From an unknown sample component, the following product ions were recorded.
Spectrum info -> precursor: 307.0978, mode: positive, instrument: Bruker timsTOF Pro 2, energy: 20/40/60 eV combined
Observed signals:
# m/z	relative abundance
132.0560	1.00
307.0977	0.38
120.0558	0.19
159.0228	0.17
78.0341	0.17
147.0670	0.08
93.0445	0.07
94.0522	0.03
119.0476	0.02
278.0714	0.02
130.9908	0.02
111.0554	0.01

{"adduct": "[M+H]+", "formula": "C12H14N6O2S", "smiles": "C(NS(=O)(=O)c1cnn(CC)c1)c1nnc2ccccn12"}
